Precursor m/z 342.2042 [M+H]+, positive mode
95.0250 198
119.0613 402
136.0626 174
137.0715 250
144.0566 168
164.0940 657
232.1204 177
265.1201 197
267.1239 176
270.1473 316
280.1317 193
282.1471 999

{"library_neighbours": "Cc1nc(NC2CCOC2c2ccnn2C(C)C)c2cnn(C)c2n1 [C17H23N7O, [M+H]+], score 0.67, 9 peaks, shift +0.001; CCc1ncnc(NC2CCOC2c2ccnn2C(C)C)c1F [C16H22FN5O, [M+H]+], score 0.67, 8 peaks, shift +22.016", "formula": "C17H23N7O", "fragments": "282.1471 C14H16N7+, 270.1473 C13H16N7+, 164.0940 C7H10N5+, 137.0715 C7H9N2O+, 119.0613 C7H7N2+", "groups": "imidazole; pyrazole; pyrimidine", "smiles": "CCn1cnc2c(NC3CCOC3c3ccnn3C(C)C)ncnc21", "instrument": "Bruker timsTOF Pro 2", "collision_energy": "40 eV", "ccs": "180.4"}
